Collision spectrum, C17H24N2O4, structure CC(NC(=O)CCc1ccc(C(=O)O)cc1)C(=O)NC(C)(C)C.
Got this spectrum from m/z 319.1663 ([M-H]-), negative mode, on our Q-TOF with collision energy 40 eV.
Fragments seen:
87.057 8 C3H7N2O-
126.093 6 C7H12NO-
143.118 100 C7H15N2O-
